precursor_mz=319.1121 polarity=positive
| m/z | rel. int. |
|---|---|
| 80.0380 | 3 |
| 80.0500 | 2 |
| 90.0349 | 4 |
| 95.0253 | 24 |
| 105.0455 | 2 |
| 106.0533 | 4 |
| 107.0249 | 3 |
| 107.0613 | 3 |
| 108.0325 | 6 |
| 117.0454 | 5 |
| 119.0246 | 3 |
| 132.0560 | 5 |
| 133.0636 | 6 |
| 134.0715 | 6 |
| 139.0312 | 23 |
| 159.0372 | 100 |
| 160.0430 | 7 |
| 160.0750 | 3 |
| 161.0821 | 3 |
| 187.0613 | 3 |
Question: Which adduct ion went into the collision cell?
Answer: [M+H]+
Question: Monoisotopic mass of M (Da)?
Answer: 318.1041
Question: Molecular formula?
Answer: C14H12F2N6O
Question: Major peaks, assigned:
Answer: 159.0372 C6H5F2N2O+, 139.0312 C6H4FN2O+, 107.0249 C5H3N2O+, 95.0253 C4H3N2O+
Question: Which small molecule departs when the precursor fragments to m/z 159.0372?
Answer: C8H8N4
Question: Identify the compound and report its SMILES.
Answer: O=C(Nc1ccc(-n2cncn2)cc1)c1cnn(CC(F)F)c1
Question: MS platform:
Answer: Bruker timsTOF Pro 2
Question: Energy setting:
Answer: 60 eV
Question: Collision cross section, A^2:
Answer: 185.9
